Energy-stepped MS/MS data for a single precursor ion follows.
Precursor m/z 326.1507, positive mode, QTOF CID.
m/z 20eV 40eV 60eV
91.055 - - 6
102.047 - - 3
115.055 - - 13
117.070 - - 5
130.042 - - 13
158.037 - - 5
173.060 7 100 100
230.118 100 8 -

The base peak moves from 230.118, C14H16NO2+, at the lowest energy to 173.060, C11H9O2+, at the highest.
Adduct	[M+H]+
Fragments	230.118 C14H16NO2+, 173.060 C11H9O2+, 115.055 C9H7+
Formula	C18H19N3O3
Smiles	CCc1ccc2occ(C(=O)NCCCn3cccnc3=O)c2c1
